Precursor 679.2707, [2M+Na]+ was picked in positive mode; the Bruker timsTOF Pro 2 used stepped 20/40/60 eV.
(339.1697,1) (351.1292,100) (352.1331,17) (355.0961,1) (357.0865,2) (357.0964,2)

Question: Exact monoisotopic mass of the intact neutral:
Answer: 328.1399
Question: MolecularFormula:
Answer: C16H19F3N2O2
